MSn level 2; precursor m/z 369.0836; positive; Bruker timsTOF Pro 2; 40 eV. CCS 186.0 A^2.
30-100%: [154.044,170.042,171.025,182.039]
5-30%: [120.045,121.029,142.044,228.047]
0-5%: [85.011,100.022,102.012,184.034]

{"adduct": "[M+H]+", "formula": "C15H14F2N4O3S", "smiles": "O=C(CSc1nncn1C1CC1)NC(=O)c1ccc(OC(F)F)cc1"}
